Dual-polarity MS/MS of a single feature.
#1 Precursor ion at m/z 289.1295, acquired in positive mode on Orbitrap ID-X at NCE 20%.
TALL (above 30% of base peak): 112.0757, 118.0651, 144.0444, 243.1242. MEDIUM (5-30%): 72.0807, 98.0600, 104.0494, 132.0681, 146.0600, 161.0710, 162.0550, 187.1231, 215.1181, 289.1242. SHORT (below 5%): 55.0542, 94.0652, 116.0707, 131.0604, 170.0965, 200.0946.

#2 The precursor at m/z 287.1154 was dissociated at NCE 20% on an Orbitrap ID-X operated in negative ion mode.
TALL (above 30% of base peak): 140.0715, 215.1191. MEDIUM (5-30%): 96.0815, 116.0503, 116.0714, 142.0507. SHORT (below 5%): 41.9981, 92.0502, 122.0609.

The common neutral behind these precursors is 288.1222 from 289.1295 as [M+H]+; 288.1227 from 287.1154 as [M-H]-.
formula	C14H16N4O3
fragments	from the [M+H]+ precursor, 243.1242 C13H15N4O+, 116.0707 C5H10NO2+, 112.0757 C6H10NO+, 98.0600 C5H8NO+, 72.0807 C4H10N+
smiles	CC(C)C(NC(=O)c1cn(-c2ccccc2)nn1)C(=O)O
